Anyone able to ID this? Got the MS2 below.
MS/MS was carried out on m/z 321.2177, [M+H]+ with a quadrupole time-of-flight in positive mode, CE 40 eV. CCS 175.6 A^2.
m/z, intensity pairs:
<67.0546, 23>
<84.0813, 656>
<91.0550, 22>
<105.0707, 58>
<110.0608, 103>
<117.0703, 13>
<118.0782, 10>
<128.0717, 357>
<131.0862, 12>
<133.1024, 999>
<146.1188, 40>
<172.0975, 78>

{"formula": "C18H28N2O3", "smiles": "Cc1cc(C)c(CNC(=O)N2CCCC(OCCO)C2)c(C)c1"}
